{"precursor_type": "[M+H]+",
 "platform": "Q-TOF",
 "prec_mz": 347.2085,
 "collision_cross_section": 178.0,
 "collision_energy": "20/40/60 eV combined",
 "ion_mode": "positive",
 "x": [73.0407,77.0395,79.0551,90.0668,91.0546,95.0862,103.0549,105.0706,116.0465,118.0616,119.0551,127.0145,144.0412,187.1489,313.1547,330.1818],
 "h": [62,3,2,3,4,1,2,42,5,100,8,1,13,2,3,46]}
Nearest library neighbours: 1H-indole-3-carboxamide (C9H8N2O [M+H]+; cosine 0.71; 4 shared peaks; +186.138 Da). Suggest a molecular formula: C18H26N4O3. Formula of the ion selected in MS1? C18H27N4O3+. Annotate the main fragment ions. 330.1818 C18H24N3O3+; 118.0616 C3H8N3O2+; 73.0407 C2H5N2O+. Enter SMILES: c1cccc(C)c1C1(CNC(=O)NC(C(N)=O)C(N)=O)CCCCC1.
